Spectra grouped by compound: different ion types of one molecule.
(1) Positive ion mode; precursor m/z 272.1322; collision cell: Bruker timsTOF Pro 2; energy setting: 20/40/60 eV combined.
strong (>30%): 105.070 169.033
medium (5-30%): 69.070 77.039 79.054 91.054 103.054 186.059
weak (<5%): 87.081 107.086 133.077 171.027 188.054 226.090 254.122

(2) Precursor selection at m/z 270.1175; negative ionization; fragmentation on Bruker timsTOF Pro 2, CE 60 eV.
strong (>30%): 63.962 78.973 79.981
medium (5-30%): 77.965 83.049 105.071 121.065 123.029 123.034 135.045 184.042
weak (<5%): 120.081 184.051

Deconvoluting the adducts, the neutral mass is 271.1249 from 272.1322 as [M+H]+; 271.1248 from 270.1175 as [M-H]-.
Formula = C13H21NO3S
Fragments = from the [M-H]- precursor, 105.071 C8H9-, 79.981 H2NO2S-, 78.973 HNO2S-, 77.965 NO2S-, 63.962 O2S-
Name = N-(1-hydroxypentan-3-yl)-2,5-dimethylbenzene-1-sulfonamide
Smiles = CCC(CCO)NS(=O)(=O)c1cc(C)ccc1C
